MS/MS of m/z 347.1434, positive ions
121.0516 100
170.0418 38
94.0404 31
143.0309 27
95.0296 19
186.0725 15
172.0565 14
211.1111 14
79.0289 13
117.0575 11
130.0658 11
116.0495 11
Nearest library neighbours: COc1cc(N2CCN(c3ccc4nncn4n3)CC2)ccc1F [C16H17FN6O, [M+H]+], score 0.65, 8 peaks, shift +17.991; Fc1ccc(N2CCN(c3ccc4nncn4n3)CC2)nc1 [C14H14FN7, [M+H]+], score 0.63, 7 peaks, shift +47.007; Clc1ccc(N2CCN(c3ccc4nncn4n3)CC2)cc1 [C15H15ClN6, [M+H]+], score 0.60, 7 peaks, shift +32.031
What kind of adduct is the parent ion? [M+H]+
Give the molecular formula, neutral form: C16H16F2N6O
State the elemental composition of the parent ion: C16H17F2N6O+
2D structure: FC(F)Oc1cccc(N2CCN(c3ccc4nncn4n3)CC2)c1
MS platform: Bruker timsTOF Pro 2
Energy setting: 60 eV
Collision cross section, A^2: 181.1
